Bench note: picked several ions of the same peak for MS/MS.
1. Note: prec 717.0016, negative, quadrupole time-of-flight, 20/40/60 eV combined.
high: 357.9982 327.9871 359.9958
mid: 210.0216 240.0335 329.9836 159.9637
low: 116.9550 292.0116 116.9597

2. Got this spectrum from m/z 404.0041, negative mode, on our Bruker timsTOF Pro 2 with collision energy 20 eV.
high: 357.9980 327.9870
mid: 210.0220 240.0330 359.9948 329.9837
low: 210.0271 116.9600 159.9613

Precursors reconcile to 359.0044 from 717.0016 as [2M-H]-; 359.0059 from 404.0041 as [M+HCOO]-.
Q: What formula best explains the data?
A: C14H14ClNO4S2
Q: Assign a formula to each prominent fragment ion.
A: from the [2M-H]- precursor, 357.9982 C14H13ClNO4S2-, 327.9871 C13H11ClNO3S2-, 240.0335 C10H10NO4S-, 210.0216 C9H8NO3S-, 159.9637 C5H3ClNOS-
Q: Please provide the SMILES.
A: O=C(NCc1ccc(S(=O)(=O)CCO)cc1)c1ccc(Cl)s1
